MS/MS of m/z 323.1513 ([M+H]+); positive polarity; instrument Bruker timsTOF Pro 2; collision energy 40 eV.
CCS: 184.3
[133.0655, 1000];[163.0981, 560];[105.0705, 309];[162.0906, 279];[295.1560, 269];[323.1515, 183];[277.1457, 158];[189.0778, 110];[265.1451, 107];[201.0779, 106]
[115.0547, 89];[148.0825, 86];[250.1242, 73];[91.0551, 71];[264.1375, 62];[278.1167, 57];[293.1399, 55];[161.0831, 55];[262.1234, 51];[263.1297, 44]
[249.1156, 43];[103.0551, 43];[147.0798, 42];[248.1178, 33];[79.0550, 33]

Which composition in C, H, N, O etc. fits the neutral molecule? C18H18N4O2. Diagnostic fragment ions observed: 91.0551 = benzyl/tropylium. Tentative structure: Cc1nn(C)c2ncc(NC(=O)C3OCCc4ccccc43)cc12. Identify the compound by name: N-{1,3-dimethyl-1H-pyrazolo[3,4-b]pyridin-5-yl}-3,4-dihydro-1H-2-benzopyran-1-carboxamide.
